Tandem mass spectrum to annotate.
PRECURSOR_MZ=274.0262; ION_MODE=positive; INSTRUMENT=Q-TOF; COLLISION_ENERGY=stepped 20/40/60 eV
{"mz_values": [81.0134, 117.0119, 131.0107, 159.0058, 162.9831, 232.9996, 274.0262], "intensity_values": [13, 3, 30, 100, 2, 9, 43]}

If [M+H]+ is correct, the neutral compound is 274.0262 - 1.0073 = 273.0189 Da.
Taking C10H6F3N3OS from the 41 candidates at 10 ppm (+2.0 ppm error, RDBE 8).
With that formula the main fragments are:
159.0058 C7H2F3O+, loss of C3H5N3S
131.0107 C6H2F3+, loss of C4H5N3OS
Candidate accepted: Cc1nsc(NC(=O)c2c(F)cc(F)cc2F)n1, C10H6F3N3OS.
